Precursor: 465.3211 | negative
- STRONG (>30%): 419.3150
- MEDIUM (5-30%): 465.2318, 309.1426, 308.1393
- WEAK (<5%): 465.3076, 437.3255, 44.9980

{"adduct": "[M+HCOO]-", "candidate_formulas": "C20H45N4O3P (-0.1 ppm), C26H44O4 (-2.5 ppm), C22H48N2OS2 (+5.0 ppm); 11 CHNOPSFCl formulas within 5 ppm", "formula": "C26H44O4", "precursor_ion": "C27H45O6-", "neutral_losses": "CH2O2 (formic acid from the adduct) to 419.3150", "class": "Lipids and lipid-like molecules > Steroids and steroid derivatives > Bile acids, alcohols and derivatives", "smiles": "CCC1C(O)C2C3CCC(C(C)CCC(=O)O)C3(C)CCC2C2(C)CCC(O)CC12", "name": "Obeticholic acid", "instrument": "Orbitrap ID-X", "collision_energy": "NCE 20"}
